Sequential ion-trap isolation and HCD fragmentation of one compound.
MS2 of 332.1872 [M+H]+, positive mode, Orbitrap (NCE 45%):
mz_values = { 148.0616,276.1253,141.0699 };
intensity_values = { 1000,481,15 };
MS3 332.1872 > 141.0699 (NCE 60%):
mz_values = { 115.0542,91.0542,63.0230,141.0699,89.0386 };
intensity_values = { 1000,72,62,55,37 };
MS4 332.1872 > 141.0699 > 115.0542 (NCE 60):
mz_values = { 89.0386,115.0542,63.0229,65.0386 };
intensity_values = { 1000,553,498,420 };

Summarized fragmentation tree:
C20H22N5+ -(C9H13N5)-> C11H9+ -(C2H2)-> C9H7+
What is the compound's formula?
C20H21N5
SMILES:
CC(C)(C)n1nc(Cc2cccc3ccccc23)c2c(N)ncnc21
